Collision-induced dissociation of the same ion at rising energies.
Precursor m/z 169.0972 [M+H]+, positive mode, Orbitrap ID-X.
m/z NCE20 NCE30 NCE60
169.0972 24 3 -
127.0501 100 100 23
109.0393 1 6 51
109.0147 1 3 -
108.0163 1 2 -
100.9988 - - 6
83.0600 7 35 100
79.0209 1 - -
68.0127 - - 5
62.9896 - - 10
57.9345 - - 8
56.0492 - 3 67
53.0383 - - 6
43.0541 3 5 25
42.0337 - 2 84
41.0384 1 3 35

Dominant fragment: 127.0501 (C5H7N2O2+) at low energy, 83.0600 (C4H7N2+) at high energy.
Key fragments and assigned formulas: 127.0501 C5H7N2O2+, 109.0393 C5H5N2O+, 83.0600 C4H7N2+, 43.0541 C3H7+, 41.0384 C3H5+. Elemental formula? C8H12N2O2. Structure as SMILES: Cc1nn(C(C)C)cc1C(=O)O.
